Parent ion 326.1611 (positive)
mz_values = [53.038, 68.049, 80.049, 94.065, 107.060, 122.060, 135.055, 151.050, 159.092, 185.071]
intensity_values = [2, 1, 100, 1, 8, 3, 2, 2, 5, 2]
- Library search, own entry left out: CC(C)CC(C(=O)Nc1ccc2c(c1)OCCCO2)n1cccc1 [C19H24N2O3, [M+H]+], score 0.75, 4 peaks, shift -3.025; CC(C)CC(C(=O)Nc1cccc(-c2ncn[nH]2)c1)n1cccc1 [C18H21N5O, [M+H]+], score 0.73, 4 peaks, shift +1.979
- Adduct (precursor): [M+H]+
- Formula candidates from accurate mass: C17H19N5O2 (-0.2 ppm), C14H28FNO2S2 (-2.2 ppm), C16H23NO6 (+4.0 ppm), C14H25F2NO3S (+4.6 ppm); 15 CHNOPSFCl formulas within 5 ppm
- Give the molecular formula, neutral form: C17H19N5O2
- Formula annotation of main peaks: 122.060 C7H8NO+; 107.060 C6H7N2+; 80.049 C5H6N+
- Anyone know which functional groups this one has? amide; benzene ring
- Putative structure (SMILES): CC(C)n1nnc2ccc(NC(=O)CCn3cccc3)cc2c1=O
- Which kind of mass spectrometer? Orbitrap ID-X
- Collision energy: 60% (normalized)
